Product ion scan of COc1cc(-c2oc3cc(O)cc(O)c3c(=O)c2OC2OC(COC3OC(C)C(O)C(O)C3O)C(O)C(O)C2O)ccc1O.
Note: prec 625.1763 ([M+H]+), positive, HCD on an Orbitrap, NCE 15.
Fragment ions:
ABUNDANT [above 30% of base peak]: 317.066
LESS ABUNDANT [5-30%]: 479.118
LOW ABUNDANCE [below 5%]: 129.055 / 85.028 / 147.065
